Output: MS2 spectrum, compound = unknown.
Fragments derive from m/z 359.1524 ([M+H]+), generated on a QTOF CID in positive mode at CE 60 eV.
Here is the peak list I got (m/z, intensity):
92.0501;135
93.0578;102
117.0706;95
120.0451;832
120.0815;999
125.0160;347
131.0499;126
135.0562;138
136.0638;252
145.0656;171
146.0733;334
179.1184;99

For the [M+H]+ case the neutral comes to 359.1524 - 1.0073 = 358.1451 Da.
Of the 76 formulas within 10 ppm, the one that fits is C20H23ClN2O2 (+0.9 ppm, RDBE 10).
The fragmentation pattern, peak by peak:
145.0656 C10H9O+, loss of C10H15ClN2O
136.0638 C7H8N2O+, loss of C13H16ClO
125.0160 C7H6Cl+, loss of C13H18N2O2; chlorobenzyl
120.0815 C8H10N+, loss of C12H14ClNO2
120.0451 C7H6NO+, loss of C13H18ClNO
Observed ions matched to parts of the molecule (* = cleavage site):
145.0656 *c1ccc2c(c1)OCCCC2*
136.0638 *NC(=O)C(*)c1cccnc1
120.0451 *C(=O)C(*)c1cccnc1
ID: CC(C)C(C(=O)NC1CCCOc2cc(Cl)ccc21)c1cccnc1  FORMULA: C20H23ClN2O2
Mirror-image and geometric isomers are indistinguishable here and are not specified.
